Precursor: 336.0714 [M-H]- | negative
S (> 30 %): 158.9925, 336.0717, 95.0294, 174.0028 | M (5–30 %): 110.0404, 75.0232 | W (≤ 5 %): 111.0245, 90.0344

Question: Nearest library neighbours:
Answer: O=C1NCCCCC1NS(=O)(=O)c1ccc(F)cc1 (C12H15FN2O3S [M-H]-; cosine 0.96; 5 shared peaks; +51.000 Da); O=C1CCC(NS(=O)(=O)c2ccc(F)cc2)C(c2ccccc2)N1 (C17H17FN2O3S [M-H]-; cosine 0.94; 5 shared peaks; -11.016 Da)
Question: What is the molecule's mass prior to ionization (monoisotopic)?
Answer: 337.0784
Question: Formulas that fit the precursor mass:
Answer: C16H16FNO4S (+0.8 ppm), C15H14F2N3O2P (-1.5 ppm), C9H22ClFN3O3PS (-1.6 ppm), C11H14F3N5O2S (-9.9 ppm); 80 CHNOPSFCl formulas within 10 ppm
Question: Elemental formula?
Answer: C16H16FNO4S
Question: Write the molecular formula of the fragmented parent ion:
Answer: C16H15FNO4S-
Question: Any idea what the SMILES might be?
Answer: c1ccccc1CCC(NS(=O)(=O)c1cccc(F)c1)C(=O)O
Question: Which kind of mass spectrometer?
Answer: Bruker timsTOF Pro 2
Question: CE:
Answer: 20/40/60 eV combined
Question: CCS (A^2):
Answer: 186.2
